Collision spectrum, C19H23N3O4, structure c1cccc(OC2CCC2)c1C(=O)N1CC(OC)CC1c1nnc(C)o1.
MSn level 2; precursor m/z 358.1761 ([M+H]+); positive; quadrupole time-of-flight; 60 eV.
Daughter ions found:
     Ion m/z      rel_int          ion
======================================
     68.0507            6       C4H6N+
     77.0393            2        C6H5+
     85.0403            4     C3H5N2O+
     91.0552           15        C7H7+
     93.0345           24       C6H5O+
    100.0764           18     C5H10NO+
    105.0712            3        C8H9+
    107.0507            4       C7H7O+
    121.0296          100      C7H5O2+
    129.0701            2       C10H9+
    131.0503            4       C9H7O+
    132.0568            4      C7H6N3+
    133.0286            5      C8H5O2+
    147.0807            3     C10H11O+
CCS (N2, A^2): 183.0
